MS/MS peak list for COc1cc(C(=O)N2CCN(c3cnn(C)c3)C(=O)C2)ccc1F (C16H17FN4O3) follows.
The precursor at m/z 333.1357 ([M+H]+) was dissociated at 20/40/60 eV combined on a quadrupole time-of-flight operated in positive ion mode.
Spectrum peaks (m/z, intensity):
LARGE, > 30 % at m/z 333.1367, 153.0362.
MEDIUM, 5–30 % at m/z 125.0408, 95.0304, 110.0173, 77.0399, 276.1151.
SMALL, ≤ 5 % at m/z 196.0784, 97.0457.
CCS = 187.2
